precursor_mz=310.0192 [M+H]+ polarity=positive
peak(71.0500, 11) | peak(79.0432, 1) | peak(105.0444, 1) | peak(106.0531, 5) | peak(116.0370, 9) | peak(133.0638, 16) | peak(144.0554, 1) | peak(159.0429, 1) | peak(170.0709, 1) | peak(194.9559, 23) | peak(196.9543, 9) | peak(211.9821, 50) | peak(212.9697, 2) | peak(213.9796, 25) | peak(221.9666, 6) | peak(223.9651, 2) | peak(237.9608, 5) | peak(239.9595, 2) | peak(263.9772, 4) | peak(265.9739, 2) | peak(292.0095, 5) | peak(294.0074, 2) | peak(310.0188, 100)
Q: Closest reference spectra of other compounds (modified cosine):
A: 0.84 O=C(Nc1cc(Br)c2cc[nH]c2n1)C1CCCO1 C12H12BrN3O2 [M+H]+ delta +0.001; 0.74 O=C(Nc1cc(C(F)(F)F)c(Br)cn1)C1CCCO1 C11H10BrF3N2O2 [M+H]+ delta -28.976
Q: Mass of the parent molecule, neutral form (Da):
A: 309.0113
Q: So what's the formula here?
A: C12H12BrN3O2
Q: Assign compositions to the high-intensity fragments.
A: 211.9821 C7H7BrN3+, 194.9559 C7H4BrN2+, 71.0500 C4H7O+
Q: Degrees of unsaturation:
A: 8
Q: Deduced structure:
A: O=C(Nc1ncc2[nH]ccc2c1Br)C1CCCO1
Q: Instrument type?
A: Bruker timsTOF Pro 2
Q: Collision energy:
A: 20/40/60 eV combined
Q: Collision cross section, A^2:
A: 157.1
